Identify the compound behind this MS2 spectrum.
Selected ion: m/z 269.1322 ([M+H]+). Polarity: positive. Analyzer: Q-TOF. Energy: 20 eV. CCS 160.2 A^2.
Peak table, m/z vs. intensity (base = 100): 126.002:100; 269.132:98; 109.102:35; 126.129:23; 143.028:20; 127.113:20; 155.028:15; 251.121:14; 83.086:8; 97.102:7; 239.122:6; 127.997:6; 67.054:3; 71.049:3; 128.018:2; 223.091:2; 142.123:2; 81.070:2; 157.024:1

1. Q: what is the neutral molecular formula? C13H20N2O2S
2. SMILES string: Cc1nscc1C(=O)NCC1CCOC1C(C)C
